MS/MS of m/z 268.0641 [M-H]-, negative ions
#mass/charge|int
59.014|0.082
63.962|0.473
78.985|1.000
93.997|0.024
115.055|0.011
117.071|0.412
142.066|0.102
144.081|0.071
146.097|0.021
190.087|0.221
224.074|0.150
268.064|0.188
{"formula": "C12H15NO4S", "neutral_losses": "CO2 (carbon dioxide) to 224.074", "diagnostic_ions": "59.014 = acetate or sugar cross-ring ion", "groups": "carboxylic acid, sulfonamide, benzene ring", "smiles": "CS(=O)(=O)N1CCc2ccccc2C1CC(=O)O", "instrument": "Orbitrap ID-X, MSn scans merged into one pseudo-MS2", "collision_energy": "NCE 15/20/40/60 merged"}
